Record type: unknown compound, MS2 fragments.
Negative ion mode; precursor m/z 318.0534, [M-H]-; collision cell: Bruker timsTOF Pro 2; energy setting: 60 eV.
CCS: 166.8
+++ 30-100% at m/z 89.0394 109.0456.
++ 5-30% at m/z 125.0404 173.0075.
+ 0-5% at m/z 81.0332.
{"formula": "C12H12F3N3O2S", "groups": "aniline nitrogen, sulfonamide, benzene ring, pyrazole, aryl fluoride", "smiles": "N(c1cnn(CC(F)F)c1)S(=O)(=O)c1ccc(C)c(F)c1"}
